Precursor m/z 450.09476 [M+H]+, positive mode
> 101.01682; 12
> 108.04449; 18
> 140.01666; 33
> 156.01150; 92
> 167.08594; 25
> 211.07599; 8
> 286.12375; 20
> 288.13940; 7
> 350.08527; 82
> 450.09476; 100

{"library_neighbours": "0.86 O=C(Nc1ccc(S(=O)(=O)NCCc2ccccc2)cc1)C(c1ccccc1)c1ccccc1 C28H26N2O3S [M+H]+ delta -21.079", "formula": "C23H19N3O3S2", "fragments": "350.08527 C20H16NO3S+, 288.13940 C20H18NO+, 286.12375 C20H16NO+, 167.08594 C13H11+, 156.01150 C6H6NO2S+, 140.01666 C6H6NOS+, 101.01682 C3H5N2S+", "smiles": "O=C(Nc1ccc(S(=O)(=O)Nc2nccs2)cc1)C(c1ccccc1)c1ccccc1", "instrument": "Orbitrap ID-X", "collision_energy": "NCE 20%"}
